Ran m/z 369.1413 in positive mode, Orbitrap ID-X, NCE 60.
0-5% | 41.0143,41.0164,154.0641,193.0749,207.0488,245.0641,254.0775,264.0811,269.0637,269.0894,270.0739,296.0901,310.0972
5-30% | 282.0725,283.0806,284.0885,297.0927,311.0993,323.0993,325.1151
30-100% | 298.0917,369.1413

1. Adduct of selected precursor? [M+H]+
2. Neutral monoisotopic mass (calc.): 368.1336
3. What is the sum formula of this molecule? C21H18F2N2O2
4. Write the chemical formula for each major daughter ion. 323.0993 C19H13F2N2O+, 311.0993 C18H13F2N2O+, 298.0917 C17H12F2N2O+
5. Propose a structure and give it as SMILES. c1(-c2ccc(N3CCOCC3)cc2)ccncc1-c1cc(F)c(O)c(F)c1
